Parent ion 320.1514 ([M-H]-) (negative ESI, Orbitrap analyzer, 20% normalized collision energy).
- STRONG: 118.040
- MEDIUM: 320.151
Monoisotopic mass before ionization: 321.1590
Formulas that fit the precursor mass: C18H19N5O (-0.9 ppm), C10H21ClFN9 (-1.8 ppm), C13H19F4N5 (+3.2 ppm), C17H23NO5 (+3.3 ppm), C15H25F2NO2S (+4.0 ppm); 12 CHNOPSFCl formulas within 5 ppm
Which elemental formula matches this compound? C18H19N5O
Interpreted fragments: 118.040 C6H4N3-
Structure, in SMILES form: c1ccccc1C(CC)=NNC(=O)CCn1nnc2ccccc21
